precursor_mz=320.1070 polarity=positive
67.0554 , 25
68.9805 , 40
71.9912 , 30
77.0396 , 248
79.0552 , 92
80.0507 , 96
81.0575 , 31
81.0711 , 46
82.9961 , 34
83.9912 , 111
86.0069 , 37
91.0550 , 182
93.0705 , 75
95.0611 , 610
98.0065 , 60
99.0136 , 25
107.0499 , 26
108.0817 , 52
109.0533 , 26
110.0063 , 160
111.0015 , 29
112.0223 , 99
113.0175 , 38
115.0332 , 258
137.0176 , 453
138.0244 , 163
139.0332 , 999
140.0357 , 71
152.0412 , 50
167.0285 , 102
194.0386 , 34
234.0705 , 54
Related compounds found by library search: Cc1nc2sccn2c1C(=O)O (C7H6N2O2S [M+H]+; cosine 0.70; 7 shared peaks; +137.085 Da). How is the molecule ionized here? [M+H]+. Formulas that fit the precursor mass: C15H17N3O3S (+2.1 ppm), C12H16ClF2N5O (-4.5 ppm), C10H17F4N3O2S (+6.2 ppm); 60 CHNOPSFCl formulas within 10 ppm. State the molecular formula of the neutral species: C15H17N3O3S. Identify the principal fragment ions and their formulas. 167.0285 C7H7N2OS+, 139.0332 C6H7N2S+, 137.0176 C6H5N2S+, 91.0550 C7H7+, 77.0396 C6H5+. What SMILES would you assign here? Cc1cn2cc(C(=O)N3CC(C(=O)O)C(C4CC4)C3)sc2n1. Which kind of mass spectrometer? Bruker timsTOF Pro 2. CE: 60 eV. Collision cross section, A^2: 178.1.
